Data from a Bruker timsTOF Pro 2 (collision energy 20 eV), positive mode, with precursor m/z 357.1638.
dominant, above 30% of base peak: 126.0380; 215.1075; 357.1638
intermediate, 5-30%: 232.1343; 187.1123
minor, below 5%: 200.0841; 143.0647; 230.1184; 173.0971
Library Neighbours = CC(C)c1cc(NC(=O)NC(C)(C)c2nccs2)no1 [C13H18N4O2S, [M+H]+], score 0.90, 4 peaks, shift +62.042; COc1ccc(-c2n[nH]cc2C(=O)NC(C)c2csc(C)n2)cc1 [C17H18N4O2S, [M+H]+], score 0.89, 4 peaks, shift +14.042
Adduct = [M+H]+
Candidate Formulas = C20H24N2O2S (+1.9 ppm), C10H25N6O6P (-2.2 ppm), C12H28N4O4S2 (+3.7 ppm), C15H24F4N2OS (+5.5 ppm); 73 CHNOPSFCl formulas within 10 ppm
Formula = C20H24N2O2S
Groups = amide; benzene ring; thiazole
Smiles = Cc1cc2c(cc1C)C1(CCO2)CC1C(=O)NC(C)(C)c1nccs1
